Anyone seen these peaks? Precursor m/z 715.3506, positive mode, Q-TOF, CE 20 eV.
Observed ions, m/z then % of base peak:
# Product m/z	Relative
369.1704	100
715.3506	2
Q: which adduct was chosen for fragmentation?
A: [2M+Na]+
Q: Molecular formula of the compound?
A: C18H23FN4O2
